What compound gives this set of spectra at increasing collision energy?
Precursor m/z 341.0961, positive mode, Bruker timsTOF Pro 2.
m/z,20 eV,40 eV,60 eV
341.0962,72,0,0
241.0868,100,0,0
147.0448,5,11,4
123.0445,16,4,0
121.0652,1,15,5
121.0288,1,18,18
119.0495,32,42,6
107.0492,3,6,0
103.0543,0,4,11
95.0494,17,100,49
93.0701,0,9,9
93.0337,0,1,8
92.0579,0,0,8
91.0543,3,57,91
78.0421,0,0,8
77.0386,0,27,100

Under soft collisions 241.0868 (C15H13O3+) leads; under hard collisions 77.0386 (C6H5+) leads.
So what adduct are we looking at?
[M+H]+
Which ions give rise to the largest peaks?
241.0868 C15H13O3+; 147.0448 C9H7O2+; 123.0445 C7H7O2+; 121.0652 C8H9O+; 121.0288 C7H5O2+; 119.0495 C8H7O+; 103.0543 C8H7+; 95.0494 C6H7O+
Give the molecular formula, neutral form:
C18H16N2O3S
Predicted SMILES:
c1(OCCOc2ccccc2C(=O)Nc2nccs2)ccccc1
